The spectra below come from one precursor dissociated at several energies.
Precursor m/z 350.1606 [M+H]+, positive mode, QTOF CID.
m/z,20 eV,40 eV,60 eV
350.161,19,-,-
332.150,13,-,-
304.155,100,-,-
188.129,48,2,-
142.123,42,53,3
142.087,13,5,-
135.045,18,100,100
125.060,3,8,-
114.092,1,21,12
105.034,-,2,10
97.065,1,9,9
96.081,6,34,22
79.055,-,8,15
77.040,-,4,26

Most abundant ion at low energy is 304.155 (C17H22NO4+); at high energy it is 135.045 (C8H7O2+).
Question: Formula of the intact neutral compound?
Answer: C18H23NO6
Question: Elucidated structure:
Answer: C(=O)(Cc1ccc2c(c1)OCO2)NC1(C(=O)O)CC(OCC)C1(C)C
